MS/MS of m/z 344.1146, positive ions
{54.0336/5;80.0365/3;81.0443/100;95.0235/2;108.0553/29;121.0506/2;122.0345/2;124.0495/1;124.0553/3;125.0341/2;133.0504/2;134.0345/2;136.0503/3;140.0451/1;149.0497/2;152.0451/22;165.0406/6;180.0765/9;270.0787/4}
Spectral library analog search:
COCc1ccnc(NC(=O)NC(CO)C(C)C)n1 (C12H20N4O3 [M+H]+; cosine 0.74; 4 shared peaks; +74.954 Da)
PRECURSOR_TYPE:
[M+H]+
Candidate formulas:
C11H15ClFN9O (+0.3 ppm), C12H19F2NO8 (-1.6 ppm), C16H14FN5O3 (-2.2 ppm), C14H14ClN9 (+3.7 ppm); 36 CHNOPSFCl formulas within 5 ppm
Give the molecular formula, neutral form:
C16H14FN5O3
For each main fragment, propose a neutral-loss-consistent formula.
270.0787 C13H9FN5O+, 180.0765 C8H10N3O2+, 152.0451 C6H6N3O2+, 108.0553 C5H6N3+, 81.0443 C4H5N2+, 80.0365 C4H4N2+, 54.0336 C3H4N+
Molecular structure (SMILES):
CCOC(=O)CNc1ncncc1-c1nc(-c2ccccc2F)no1
Instrument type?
Orbitrap ID-X
Collision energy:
NCE 60%
